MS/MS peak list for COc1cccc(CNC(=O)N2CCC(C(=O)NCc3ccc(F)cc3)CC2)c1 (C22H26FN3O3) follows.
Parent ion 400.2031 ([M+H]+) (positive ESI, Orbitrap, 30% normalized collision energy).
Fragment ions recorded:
237.1403 [7%] = C13H18FN2O+, 235.1246 [3%] = C13H16FN2O+, 121.0646 [32%] = C8H9O+, 112.0755 [100%] = C6H10NO+, 109.0446 [6%] = C7H6F+, 84.0805 [5%] = C5H10N+
